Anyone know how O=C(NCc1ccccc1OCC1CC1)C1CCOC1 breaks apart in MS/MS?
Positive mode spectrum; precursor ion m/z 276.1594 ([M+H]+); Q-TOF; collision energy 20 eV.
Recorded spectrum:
s (>30%) | 107.0495 [C7H7O+] 116.0711 [C5H10NO2+] 161.0966 [C11H13O+] 222.1127 [C12H16NO3+]
m (5-30%) | 99.0444 [C5H7O2+] 119.0494 [C8H7O+] 128.0711 [C6H10NO2+] 133.0653 [C9H9O+] 170.1179 276.1590 [C16H22NO3+]
w (<5%) | 91.0546 [C7H7+] 114.0556 [C5H8NO2+] 234.1128 [C13H16NO3+]
Collision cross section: 163.4
